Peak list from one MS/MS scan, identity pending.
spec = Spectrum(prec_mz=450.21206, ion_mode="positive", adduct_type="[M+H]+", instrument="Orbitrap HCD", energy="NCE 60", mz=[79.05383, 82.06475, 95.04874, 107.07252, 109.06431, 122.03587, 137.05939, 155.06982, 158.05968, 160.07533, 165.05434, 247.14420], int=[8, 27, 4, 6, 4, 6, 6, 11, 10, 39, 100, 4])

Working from [M+H]+: M = 450.21206 - 1.0073 = 449.2048 Da.
formula_candidates=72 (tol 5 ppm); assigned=C24H27N5O4; error=-3.4 ppm; rdbe=14
Proposed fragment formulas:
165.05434 C9H9O3+, loss of C15H19N5O
160.07533 C10H10NO+, loss of C14H18N4O3
158.05968 C10H8NO+, loss of C14H20N4O3
137.05939 C8H9O2+, loss of C16H19N5O2
107.07252 C7H9N+, loss of C17H19N4O4
82.06475 C5H8N+, loss of C19H20N4O4
79.05383 C6H7+, loss of C18H21N5O4
Verdict: COc1ccc(C(=O)NC2CCN(C(=O)c3cn(-c4ccccc4C)nn3)CC2)cc1OC (formula C24H27N5O4).
